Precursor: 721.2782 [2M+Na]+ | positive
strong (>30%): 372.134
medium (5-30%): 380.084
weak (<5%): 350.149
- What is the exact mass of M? 349.1438
- Based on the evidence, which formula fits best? C17H20FN3O4
- Instrument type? Bruker timsTOF Pro 2
- Energy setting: 40 eV
- CCS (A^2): 244.9
